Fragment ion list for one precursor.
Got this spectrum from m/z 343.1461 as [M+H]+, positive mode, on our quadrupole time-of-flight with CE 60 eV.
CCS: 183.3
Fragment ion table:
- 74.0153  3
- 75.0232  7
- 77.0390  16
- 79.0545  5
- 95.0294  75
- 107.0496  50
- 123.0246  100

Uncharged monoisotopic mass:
342.1380
Which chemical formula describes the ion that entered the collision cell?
C19H20FN2O3+
Based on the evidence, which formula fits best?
C19H19FN2O3
functional_groups:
amide; phenol; benzene ring; piperazine; aryl fluoride
Elucidated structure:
c1cc(O)cc(CC(=O)N2CCN(C(=O)c3ccc(F)cc3)CC2)c1
